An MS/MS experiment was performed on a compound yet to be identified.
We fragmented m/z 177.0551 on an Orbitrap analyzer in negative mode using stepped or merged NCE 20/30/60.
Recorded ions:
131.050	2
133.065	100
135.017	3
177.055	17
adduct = [M-H]-
formula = C10H10O3
smiles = Cc1cccc2c1CC(C(=O)O)O2
